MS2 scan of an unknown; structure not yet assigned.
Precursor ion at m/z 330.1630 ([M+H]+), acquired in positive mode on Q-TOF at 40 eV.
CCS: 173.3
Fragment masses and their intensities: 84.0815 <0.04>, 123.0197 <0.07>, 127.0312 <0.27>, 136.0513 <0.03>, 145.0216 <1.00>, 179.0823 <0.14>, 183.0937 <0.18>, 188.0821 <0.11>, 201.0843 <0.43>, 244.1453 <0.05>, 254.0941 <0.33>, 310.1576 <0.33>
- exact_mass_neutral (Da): 329.1551
- Which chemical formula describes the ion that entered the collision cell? C15H22F2N3O3+
- Determine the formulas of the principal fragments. 310.1576 C15H21FN3O3+; 254.0941 C11H13FN3O3+; 201.0843 C9H11F2N2O+; 188.0821 C10H10N3O+; 145.0216 C5H3F2N2O+
- Looking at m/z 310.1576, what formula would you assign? C15H21FN3O3+
- Neutral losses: FH (hydrogen fluoride) to 310.1576
- Diagnostic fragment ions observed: 84.0815 = tetrahydropyridinium (piperidine type)
- Molecular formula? C15H21F2N3O3
- IHD? 6
- Functional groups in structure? carboxylic acid, amide, piperidine, pyrazole
- Write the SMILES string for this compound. CC(C)Cn1cc(C(F)F)c(C(=O)N2CCCC(C(=O)O)C2)n1
